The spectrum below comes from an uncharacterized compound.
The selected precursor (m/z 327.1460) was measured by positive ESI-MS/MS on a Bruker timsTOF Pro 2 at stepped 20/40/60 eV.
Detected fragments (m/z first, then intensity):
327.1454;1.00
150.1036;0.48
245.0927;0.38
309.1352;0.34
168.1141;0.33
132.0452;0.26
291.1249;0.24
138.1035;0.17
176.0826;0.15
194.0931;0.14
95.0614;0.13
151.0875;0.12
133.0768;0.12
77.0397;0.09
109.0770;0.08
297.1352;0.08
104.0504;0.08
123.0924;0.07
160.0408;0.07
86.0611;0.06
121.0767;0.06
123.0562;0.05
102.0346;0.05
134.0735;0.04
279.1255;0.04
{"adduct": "[M+H]+", "formula": "C17H18N4O3", "smiles": "Cn1nccc1C1OCCC1NC(=O)Cc1noc2ccccc12"}
